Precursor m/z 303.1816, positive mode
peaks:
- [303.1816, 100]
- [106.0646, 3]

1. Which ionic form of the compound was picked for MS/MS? [M+H]+
2. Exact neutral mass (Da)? 302.1743
3. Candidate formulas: C16H22N4O2 (+0.2 ppm), C16H30OS2 (+1.7 ppm), C11H22F4N4O (+4.5 ppm); 10 CHNOPSFCl formulas within 5 ppm
4. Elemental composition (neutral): C16H22N4O2
5. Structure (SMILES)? CC(C)(C)c1cn2nc(C(=O)NCC3CCCO3)ccc2n1
6. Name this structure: 2-tert-butyl-N-[(oxolan-2-yl)methyl]imidazo[1,2-b]pyridazine-6-carboxamide
7. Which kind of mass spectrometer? Orbitrap ID-X
8. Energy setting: NCE 20
